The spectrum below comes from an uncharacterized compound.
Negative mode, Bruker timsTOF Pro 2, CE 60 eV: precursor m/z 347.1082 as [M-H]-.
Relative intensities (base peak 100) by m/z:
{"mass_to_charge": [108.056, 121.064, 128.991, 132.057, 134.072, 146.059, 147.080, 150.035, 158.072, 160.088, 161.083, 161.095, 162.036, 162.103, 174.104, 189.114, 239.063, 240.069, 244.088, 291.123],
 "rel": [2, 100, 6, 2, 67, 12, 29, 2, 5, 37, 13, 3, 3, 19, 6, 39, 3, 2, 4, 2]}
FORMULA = C17H18ClFN4O
SMILES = O=C(c1ccc(F)c(Cl)c1)N1CCCC(c2n[nH]c(C3CC3)n2)C1
NAME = 1-(3-chloro-4-fluorobenzoyl)-3-(5-cyclopropyl-1H-1,2,4-triazol-3-yl)piperidine
